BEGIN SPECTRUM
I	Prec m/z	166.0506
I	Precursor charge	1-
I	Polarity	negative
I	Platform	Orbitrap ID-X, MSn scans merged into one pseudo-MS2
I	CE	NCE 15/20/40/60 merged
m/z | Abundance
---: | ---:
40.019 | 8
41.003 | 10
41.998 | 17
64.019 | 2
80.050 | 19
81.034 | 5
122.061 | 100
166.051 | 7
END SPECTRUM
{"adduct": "[M-H]-", "candidate_formulas": "C6H11F2NS (-0.9 ppm), C8H9NO3 (-2.2 ppm)", "formula": "C8H9NO3", "fragments": "122.061 C7H8NO-, 80.050 C5H6N-, 41.998 CNO-", "smiles": "Cc1cc(=O)[nH]c(C)c1C(=O)O"}
